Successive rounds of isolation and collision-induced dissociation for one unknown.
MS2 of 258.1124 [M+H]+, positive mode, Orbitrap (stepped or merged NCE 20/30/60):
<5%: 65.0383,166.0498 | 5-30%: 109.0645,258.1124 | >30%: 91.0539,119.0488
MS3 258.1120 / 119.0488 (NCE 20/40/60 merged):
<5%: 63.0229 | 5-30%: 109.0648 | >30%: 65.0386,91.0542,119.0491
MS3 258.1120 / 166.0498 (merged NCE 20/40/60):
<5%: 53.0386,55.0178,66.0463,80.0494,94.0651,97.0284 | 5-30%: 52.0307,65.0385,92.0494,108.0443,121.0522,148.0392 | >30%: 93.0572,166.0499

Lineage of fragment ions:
C15H16NO3+, minus C7H9NO2 gives C8H7O+
C15H16NO3+, minus C7H8 gives C8H8NO3+
So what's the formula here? C15H15NO3. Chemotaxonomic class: Carbonyl compounds. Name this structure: tolmetin. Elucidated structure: Cc1ccc(C(=O)c2ccc(CC(=O)O)n2C)cc1.
